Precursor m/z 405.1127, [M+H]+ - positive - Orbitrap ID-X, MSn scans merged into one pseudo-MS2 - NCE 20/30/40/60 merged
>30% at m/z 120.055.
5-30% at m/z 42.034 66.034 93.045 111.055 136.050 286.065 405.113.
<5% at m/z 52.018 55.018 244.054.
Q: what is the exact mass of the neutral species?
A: 404.1055
Q: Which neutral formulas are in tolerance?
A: C20H16N6O2S (-0.3 ppm), C17H20ClF3N4S (+1.2 ppm), C17H22F6S2 (-3.2 ppm), C11H22ClF5N4O2S (-4.4 ppm); 102 CHNOPSFCl formulas within 5 ppm
Q: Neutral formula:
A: C20H16N6O2S
Q: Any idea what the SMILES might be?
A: Cc1sc(NC(=O)c2nccn3ccnc23)nc1-c1ccc2c(c1)CCC(=O)N2
